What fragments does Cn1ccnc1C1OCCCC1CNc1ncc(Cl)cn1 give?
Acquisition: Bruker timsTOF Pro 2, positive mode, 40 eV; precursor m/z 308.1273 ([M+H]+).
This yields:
95.0613 34 C5H7N2+
107.0611 29 C6H7N2+
115.0065 21 C4H4ClN2+
120.0699 24
121.0768 63 C7H9N2+
122.0849 87 C7H10N2+
133.0770 29
134.0844 24 C8H10N2+
142.0173 376 C5H5ClN3+
149.1082 173 C9H13N2+
167.1186 999 C9H15N2O+
179.1189 42 C10H15N2O+
